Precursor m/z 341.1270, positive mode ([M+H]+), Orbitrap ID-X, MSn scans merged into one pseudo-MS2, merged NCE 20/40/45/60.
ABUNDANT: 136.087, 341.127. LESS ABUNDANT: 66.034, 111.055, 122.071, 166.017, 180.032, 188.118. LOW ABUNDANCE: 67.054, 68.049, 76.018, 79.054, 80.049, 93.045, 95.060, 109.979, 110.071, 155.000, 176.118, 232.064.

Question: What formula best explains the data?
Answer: C17H17ClN6
Question: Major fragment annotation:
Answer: 188.118 C11H14N3+, 180.032 C8H7ClN3+, 166.017 C7H5ClN3+, 136.087 C7H10N3+, 122.071 C6H8N3+
Question: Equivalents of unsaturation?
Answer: 12
Question: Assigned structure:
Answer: Cc1ccnc(N2CC3CN(c4ncc(C#N)cc4Cl)CC3C2)n1
